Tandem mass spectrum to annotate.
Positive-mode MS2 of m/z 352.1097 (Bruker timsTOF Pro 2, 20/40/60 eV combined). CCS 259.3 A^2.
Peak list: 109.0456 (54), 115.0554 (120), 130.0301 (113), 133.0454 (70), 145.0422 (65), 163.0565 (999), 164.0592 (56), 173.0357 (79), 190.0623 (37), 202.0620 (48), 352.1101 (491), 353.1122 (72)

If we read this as [M+H]+, the neutral should be 352.1097 - 1.0073 = 351.1024 Da.
Formula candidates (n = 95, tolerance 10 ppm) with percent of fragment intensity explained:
C12H19F5NO3P +0.4 ppm, 96%
C19H14FN3O3 +1.4 ppm, 96%
C16H15F2N3O4 -1.8 ppm, 96%
C9H12F3N9O3 +2.6 ppm, 96%
C7H14F5N9S +3.2 ppm, 96%
Fragments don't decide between C19H14FN3O3 and C16H15F2N3O4 here. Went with C19H14FN3O3 (+1.4 ppm, RDBE 14).
Product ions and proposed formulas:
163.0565 C10H8FO+, loss of C9H7N3O2
133.0454 C9H6F+, loss of C10H9N3O3
109.0456 C7H6F+, loss of C12H9N3O3; fluorobenzyl
These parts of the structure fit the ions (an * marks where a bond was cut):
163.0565 *Cc1oc2ccc(F)cc2c1C
We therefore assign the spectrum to O=c1[nH]nc(C(=O)NCc2oc3ccc(F)cc3c2C)c2ccccc12, a compound of formula C19H14FN3O3.
